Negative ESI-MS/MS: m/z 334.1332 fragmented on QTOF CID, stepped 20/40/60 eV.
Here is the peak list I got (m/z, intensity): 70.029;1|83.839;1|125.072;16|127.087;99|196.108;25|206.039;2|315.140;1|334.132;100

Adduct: [M-H]-
Neutral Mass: 335.1401
Candidate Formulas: C17H22ClN3O2 (+1.3 ppm), C15H18FN5O3 (+3.3 ppm), C12H19F6N3O (-8.2 ppm), C12H20ClF2N7 (-9.6 ppm); 48 CHNOPSFCl formulas within 10 ppm
Formula: C17H22ClN3O2
Groups: lactam, urea, benzene ring, piperazine, aryl chloride
Smiles: CCN1CCN(C(=O)NC2CC(c3ccc(Cl)cc3)C2)CC1=O
